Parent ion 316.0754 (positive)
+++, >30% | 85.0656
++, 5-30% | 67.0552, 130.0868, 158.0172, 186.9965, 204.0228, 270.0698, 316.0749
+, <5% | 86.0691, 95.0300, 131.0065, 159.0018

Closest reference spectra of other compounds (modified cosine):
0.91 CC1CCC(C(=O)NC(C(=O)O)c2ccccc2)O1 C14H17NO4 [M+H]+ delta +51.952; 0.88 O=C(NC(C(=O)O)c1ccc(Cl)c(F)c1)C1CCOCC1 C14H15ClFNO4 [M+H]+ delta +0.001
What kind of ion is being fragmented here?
[M+H]+
Possible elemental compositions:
C14H15ClFNO4 (+2.4 ppm), C12H11F6NO2 (-4.0 ppm), C13H12F3N3OS (+8.9 ppm); 62 CHNOPSFCl formulas within 10 ppm
Identify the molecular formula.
C14H15ClFNO4
Annotated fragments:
270.0698 C13H14ClFNO2+; 204.0228 C8H8ClFNO2+; 186.9965 C8H5ClFO2+; 158.0172 C7H6ClFN+; 131.0065 C6H5ClF+; 130.0868 C6H12NO2+; 85.0656 C5H9O+; 67.0552 C5H7+
Anyone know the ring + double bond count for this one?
7
Give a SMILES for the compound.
O=C(NC(C(=O)O)c1ccc(Cl)c(F)c1)C1CCCCO1
Which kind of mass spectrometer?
Bruker timsTOF Pro 2
CE:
stepped 20/40/60 eV
Collision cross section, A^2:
171.9
